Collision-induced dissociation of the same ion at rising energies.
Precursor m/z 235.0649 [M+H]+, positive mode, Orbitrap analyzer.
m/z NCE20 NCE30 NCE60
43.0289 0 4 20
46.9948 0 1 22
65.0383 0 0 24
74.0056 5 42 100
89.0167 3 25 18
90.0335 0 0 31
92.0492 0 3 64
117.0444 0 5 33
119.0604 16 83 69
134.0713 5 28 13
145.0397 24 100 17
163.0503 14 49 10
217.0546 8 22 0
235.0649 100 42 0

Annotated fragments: 217.0546 C10H9N4S+; 92.0492 C6H6N+; 90.0335 C6H4N+; 46.9948 CH3S+
What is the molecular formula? C10H10N4OS
What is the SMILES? CSc1nc(=O)c(-c2ccccc2N)n[nH]1
